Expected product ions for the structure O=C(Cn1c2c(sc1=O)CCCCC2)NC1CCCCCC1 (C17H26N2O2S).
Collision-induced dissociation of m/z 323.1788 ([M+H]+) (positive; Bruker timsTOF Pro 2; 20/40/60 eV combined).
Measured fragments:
**INTENSE [above 30% of base peak]** 154.0692 / 182.0640 / 210.0587
**MODERATE [5-30%]** 93.0702 / 98.0061 / 323.1791
**FAINT [below 5%]** 77.0389 / 91.0549 / 112.0218 / 184.0608 / 212.0545
